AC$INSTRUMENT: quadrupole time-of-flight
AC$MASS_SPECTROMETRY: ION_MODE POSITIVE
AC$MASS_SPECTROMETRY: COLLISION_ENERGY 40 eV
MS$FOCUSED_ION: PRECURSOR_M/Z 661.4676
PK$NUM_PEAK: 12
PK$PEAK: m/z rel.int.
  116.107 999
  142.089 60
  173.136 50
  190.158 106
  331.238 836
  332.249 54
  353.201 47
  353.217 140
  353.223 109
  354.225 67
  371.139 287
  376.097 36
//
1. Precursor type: [2M+H]+
2. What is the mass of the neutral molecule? 330.2307
3. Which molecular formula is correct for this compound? C20H30N2O2
4. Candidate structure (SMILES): CC(NC(=O)NCCC1CCOC1)C1(c2ccccc2)CCCC1
